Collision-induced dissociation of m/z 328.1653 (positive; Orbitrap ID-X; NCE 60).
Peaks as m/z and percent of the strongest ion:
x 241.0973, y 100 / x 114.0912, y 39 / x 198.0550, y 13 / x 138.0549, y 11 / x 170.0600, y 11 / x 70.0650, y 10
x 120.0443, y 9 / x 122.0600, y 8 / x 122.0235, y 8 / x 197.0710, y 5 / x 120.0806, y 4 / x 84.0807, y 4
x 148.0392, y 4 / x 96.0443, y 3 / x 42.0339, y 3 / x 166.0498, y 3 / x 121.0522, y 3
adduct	[M+H]+
neutral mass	327.1583
precursor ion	C18H22N3O3+
formula	C18H21N3O3
smiles	O=C(Nc1ccccc1)c1ccc(=O)n(CCN2CCOCC2)c1
name	1-[2-(MORPHOLIN-4-YL)ETHYL]-6-OXO-N-PHENYL-1,6-DIHYDROPYRIDINE-3-CARBOXAMIDE
